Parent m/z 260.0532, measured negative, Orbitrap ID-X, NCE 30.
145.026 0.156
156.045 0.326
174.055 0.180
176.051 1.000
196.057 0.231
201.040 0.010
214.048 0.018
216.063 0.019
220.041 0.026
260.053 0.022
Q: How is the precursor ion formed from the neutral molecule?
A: [M-H]-
Q: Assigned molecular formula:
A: C11H10F3NO3
Q: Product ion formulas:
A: 196.057 C10H8F2NO-; 176.051 C10H7FNO-; 156.045 C10H6NO-
Q: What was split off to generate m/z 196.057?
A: CHFO2
Q: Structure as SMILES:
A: CN(CC(=O)O)C(=O)c1cccc(C(F)(F)F)c1
Q: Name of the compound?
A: 2-{N-methyl-1-[3-(trifluoromethyl)phenyl]formamido}acetic acid
